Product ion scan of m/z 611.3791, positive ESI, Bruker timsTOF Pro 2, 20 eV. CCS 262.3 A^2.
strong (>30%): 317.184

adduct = [2M+Na]+
formula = C16H26N2O3
fragments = 317.184 C16H26N2NaO3+
